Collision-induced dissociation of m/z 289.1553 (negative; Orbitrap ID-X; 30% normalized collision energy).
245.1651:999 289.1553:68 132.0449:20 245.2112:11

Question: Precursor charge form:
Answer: [M-H]-
Question: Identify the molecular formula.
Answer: C16H22N2O3
Question: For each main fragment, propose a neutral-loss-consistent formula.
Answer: 245.1651 C15H21N2O-
Question: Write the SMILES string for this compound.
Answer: C(=O)(O)c1ccccc1CNC(=O)CCC1CCCNC1
